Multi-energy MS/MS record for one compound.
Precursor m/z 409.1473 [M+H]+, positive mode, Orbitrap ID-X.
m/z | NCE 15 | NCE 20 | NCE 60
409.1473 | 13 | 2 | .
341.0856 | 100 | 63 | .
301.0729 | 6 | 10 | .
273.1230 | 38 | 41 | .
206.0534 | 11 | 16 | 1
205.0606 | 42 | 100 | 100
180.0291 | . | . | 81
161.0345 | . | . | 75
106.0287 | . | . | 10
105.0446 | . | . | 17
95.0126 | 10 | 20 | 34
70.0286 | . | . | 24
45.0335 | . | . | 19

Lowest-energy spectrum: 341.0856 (C14H12F3N4O3+) on top. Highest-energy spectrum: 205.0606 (C10H9N2O3+) on top.
Fragments	341.0856 C14H12F3N4O3+; 273.1230 C15H17N2O3+; 206.0534 C7H7F3N3O+; 205.0606 C10H9N2O3+; 161.0345 C8H5N2O2+; 70.0286 C3H4NO+
Formula	C19H19F3N4O3
Smiles	O=C(c1cc(-c2ccco2)on1)N(CCn1ccc(C(F)(F)F)n1)C1CCCC1
